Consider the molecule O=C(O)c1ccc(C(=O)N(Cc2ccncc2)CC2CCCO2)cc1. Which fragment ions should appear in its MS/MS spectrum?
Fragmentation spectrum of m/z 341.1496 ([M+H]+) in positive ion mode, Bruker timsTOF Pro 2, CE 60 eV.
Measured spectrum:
peaks = {149.026: 27, 121.077: (84, "C7H9N2+"), 121.029: (21, "C7H5O2+"), 107.061: (100, "C6H7N2+"), 94.066: (34, "C6H8N+"), 93.058: (36, "C6H7N+"), 80.050: (68, "C5H6N+"), 79.042: (16, "C5H5N+")}
CCS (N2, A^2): 189.4
